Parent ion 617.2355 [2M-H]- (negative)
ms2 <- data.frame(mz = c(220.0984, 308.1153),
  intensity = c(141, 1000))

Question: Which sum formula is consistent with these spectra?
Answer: C15H19NO6
Question: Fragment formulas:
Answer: 308.1153 C15H18NO6-, 220.0984 C12H14NO3-
Question: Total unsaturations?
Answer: 7
Question: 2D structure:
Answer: COc1cccc(CC(NC(=O)C2COCCO2)C(=O)O)c1
Question: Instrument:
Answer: Bruker timsTOF Pro 2
Question: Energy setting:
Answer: 40 eV
Question: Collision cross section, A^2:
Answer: 230.0
